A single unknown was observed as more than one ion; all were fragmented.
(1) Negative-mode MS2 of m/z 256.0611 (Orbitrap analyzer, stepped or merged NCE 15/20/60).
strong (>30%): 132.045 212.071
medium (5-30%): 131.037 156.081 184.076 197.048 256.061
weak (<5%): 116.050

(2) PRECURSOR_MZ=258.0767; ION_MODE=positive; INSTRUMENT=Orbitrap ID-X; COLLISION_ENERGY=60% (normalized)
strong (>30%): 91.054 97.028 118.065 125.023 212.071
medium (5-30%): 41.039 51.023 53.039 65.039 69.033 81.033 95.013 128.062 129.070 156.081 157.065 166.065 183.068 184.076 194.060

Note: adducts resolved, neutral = 257.0684 from 256.0611 as [M-H]-, 257.0694 from 258.0767 as [M+H]+.
{"formula": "C14H11NO4", "fragments": "from the [M+H]+ precursor, 212.071 C13H10NO2+, 125.023 C6H5O3+, 118.065 C8H8N+, 97.028 C5H5O2+, 91.054 C7H7+", "smiles": "O=C1Cc2ccccc2N1Cc1ccoc1C(=O)O"}
